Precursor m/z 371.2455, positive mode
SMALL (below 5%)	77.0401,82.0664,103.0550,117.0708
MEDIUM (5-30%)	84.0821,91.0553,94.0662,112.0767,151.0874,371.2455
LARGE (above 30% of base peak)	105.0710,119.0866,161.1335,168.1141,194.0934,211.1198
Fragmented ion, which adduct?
[M+H]+
Formulas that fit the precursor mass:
C20H35ClN2O2 (-1.3 ppm), C21H30N4O2 (+3.6 ppm), C26H30N2 (-7.2 ppm); 33 CHNOPSFCl formulas within 10 ppm
Formula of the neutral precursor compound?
C21H30N4O2
Precursor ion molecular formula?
C21H31N4O2+
Major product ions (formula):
211.1198 C9H15N4O2+, 194.0934 C9H12N3O2+, 168.1141 C8H14N3O+, 161.1335 C12H17+, 105.0710 C8H9+
What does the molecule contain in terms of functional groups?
urea, benzene ring, piperidine
Write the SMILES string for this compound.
C1CC(c2nc(C)no2)CCN1C(=O)NC(c1cccc(C)c1)C(C)(C)C
Instrument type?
Bruker timsTOF Pro 2
CE:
stepped 20/40/60 eV
Collision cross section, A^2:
196.2
